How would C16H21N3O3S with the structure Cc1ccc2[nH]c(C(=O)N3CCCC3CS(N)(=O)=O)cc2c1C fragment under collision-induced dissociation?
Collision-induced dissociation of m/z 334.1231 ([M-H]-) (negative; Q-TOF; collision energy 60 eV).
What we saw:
mz 61.9721 intens 33 (NOS-)
mz 63.9628 intens 38 (O2S-)
mz 78.9738 intens 41 (HNO2S-)
mz 79.9818 intens 96 (H2NO2S-)
mz 129.0583 intens 6 (C9H7N-)
mz 142.0662 intens 5 (C10H8N-)
mz 143.0738 intens 9 (C10H9N-)
mz 144.0820 intens 100 (C10H10N-)
mz 169.0784 intens 3 (C11H9N2-)
CCS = 179.8
